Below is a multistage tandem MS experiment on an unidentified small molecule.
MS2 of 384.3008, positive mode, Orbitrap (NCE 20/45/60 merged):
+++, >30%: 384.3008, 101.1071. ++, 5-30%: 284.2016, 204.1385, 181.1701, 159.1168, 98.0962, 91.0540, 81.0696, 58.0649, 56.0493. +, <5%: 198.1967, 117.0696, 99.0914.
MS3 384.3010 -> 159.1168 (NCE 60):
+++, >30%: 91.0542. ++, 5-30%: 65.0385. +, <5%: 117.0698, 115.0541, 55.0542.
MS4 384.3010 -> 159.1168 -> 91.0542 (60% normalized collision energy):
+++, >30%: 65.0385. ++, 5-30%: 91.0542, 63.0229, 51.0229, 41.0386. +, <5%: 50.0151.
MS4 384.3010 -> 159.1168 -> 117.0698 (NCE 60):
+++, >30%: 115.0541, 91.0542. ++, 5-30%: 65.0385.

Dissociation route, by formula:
C24H38N3O+ -(C12H23N3O)-> C12H15+ -(C5H8)-> C7H7+
C24H38N3O+ -(C12H23N3O)-> C12H15+ -(C3H6)-> C9H9+
Question: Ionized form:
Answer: [M+H]+
Question: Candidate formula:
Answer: C24H37N3O
Question: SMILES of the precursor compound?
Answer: CN1CCN(C2CCC(NC(=O)C3CCC(c4ccccc4)CC3)CC2)CC1
